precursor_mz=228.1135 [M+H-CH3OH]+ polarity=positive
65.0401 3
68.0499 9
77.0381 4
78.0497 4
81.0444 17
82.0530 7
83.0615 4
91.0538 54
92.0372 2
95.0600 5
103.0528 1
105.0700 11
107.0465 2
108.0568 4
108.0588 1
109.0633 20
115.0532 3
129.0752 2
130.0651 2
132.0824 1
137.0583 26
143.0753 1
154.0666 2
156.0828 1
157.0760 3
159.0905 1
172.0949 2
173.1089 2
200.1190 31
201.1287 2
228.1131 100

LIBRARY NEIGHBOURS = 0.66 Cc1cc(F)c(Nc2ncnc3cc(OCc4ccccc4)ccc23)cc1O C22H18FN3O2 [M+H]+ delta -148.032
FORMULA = C14H17N3O2
PRECURSOR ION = C13H14N3O+
FRAGMENTS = 200.1190 C12H14N3+; 137.0583 C6H7N3O+; 91.0538 C7H7+
SMILES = COCC(=O)Nc1cc(CCc2ccccc2)n[nH]1
NAME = 2-methoxy-N-[3-(2-phenylethyl)-1H-pyrazol-5-yl]acetamide
INSTRUMENT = Bruker timsTOF Pro 2
COLLISION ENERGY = 20/40/60 eV combined
CCS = 149.0
